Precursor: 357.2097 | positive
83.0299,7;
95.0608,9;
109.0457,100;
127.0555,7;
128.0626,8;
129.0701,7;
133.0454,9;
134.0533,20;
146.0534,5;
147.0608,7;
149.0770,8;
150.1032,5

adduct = [M+H]+
formula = C20H25FN4O
diagnostic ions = 109.0457 = fluorobenzyl
groups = lactam; secondary amine; benzene ring; pyrazole; aryl fluoride
smiles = CN1C(=O)CCC(NC2CC(c3cccc(F)c3)C2)C1c1ccnn1C
name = (5R,6R)-5-{[3-(3-fluorophenyl)cyclobutyl]amino}-1-methyl-6-(1-methyl-1H-pyrazol-5-yl)piperidin-2-one
instrument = Bruker timsTOF Pro 2
collision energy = 60 eV
ccs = 192.3
